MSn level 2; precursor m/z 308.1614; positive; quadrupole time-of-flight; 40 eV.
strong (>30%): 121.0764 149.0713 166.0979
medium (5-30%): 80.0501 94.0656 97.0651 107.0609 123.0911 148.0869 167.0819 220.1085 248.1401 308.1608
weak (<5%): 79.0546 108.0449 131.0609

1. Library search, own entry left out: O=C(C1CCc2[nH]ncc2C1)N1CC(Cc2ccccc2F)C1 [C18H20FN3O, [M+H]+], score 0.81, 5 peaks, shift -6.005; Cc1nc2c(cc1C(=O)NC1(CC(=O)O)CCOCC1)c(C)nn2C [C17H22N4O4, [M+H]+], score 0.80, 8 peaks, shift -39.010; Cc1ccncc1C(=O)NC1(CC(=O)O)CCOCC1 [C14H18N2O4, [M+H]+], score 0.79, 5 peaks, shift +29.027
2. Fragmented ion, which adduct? [M+H]+
3. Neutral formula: C15H21N3O4
4. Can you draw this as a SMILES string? Cn1cncc1C1CC1C(=O)NC1(CC(=O)O)CCCOC1
